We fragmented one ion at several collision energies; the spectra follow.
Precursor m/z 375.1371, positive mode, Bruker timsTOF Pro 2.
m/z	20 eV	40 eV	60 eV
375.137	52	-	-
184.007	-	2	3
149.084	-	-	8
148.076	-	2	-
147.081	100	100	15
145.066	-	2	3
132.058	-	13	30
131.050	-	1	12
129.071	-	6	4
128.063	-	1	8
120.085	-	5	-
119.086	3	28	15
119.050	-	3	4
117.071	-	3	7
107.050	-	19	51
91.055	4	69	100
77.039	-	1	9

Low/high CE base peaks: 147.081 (C10H11O+) / 91.055 (C7H7+).
1. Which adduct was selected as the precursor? [M+H]+
2. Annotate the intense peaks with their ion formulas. 147.081 C10H11O+, 132.058 C9H8O+, 131.050 C9H7O+, 119.086 C9H11+, 107.050 C7H7O+, 91.055 C7H7+
3. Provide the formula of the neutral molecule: C19H22N2O4S
4. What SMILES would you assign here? CN(C)C(=O)c1ccc(S(=O)(=O)NCC2CCOc3ccccc32)cc1
